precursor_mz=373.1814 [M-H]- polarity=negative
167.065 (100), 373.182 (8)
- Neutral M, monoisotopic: 374.1889
- Formula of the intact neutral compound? C18H26N6OS
- Please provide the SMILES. c1cc(NC(=O)Nc2nc3c(s2)CC(C)CC3)nn1C1CCN(C)CC1
- Instrument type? Bruker timsTOF Pro 2
- Which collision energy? 20 eV
- CCS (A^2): 198.6
